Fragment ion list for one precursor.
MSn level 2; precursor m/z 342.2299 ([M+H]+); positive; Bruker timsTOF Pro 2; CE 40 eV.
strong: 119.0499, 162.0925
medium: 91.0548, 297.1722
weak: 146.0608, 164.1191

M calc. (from [M+H]+): 342.2299 - 1.0073 = 341.2226 Da
Within 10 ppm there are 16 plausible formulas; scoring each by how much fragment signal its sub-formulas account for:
C16H28FN5O2 -0.2 ppm, 100%
C17H32N3O2P -1.7 ppm, 97%
C11H29ClFN9 +2.3 ppm, 94%
C19H27N5O +3.1 ppm, 100%
C16H31N5OS -6.8 ppm, 97%
Candidate C19H27N5O preferred (+3.1 ppm, RDBE 9); candidates such as C16H28FN5O2 achieve the same coverage only with more heteroatom kinds.
Fragment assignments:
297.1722 C17H21N4O+, loss of dimethylamine or ethylamine (C2H7N)
164.1191 C9H14N3+, loss of C10H14N2O
162.0925 C10H12NO+, loss of C9H16N4
146.0608 C9H8NO+, loss of C10H20N4
119.0499 C8H7O+, loss of C11H21N5
91.0548 C7H7+, loss of C12H21N5O; benzyl/tropylium
Each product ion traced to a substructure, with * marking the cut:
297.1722 *Cc1ccccc1C(=O)N1CCC(c2n[nH]c(CC)n2)CC1
164.1191 *CCC(CC*)c1n[nH]c(CC)n1
162.0925 *C(=O)c1ccccc1CN(C)C
119.0499 *Cc1ccccc1C(*)=O
Pretty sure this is CCc1nc(C2CCN(C(=O)c3ccccc3CN(C)C)CC2)n[nH]1 - formula checks out as C19H27N5O.
